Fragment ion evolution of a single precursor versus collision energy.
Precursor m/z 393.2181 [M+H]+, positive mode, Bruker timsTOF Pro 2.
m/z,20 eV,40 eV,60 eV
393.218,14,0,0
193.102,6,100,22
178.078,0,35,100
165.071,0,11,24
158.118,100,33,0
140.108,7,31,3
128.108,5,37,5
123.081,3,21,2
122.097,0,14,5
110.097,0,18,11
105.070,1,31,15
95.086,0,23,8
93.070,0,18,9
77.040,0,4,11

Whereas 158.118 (C8H16NO2+) is the most intense fragment under gentle conditions, 178.078 (C14H10+) prevails under harsh ones.
Annotate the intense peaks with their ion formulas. 193.102 C15H13+, 178.078 C14H10+, 165.071 C13H9+, 158.118 C8H16NO2+, 140.108 C8H14NO+, 128.108 C7H14NO+, 123.081 C8H11O+, 122.097 C8H12N+
Which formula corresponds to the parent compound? C24H28N2O3
In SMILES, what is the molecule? O=C(NCC12CC(CO)(CCO1)C2)NC1CCc2ccc(-c3ccccc3)cc21
